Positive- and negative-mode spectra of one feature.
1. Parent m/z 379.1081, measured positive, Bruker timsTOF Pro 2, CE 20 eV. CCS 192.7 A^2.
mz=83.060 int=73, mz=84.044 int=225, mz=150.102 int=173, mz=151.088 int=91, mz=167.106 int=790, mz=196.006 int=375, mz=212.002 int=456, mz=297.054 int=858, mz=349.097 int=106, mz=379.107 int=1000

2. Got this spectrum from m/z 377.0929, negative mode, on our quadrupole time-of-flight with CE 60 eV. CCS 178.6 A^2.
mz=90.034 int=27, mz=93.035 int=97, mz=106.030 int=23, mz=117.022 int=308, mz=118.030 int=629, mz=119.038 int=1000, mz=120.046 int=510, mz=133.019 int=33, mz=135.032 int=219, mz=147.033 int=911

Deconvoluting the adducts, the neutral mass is 378.1008 from 379.1081 as [M+H]+; 378.1002 from 377.0929 as [M-H]-.
1. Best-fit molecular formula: C16H18N4O5S
2. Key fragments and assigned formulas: from the [M+H]+ precursor, 297.054 C12H13N2O5S+; 212.002 C8H6NO4S+; 196.006 C8H6NO3S+; 150.102 C8H12N3+; 84.044 C4H6NO+
3. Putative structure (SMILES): Cn1cc(C2OCCC2NS(=O)(=O)c2ccc3c(c2)NC(=O)CO3)cn1
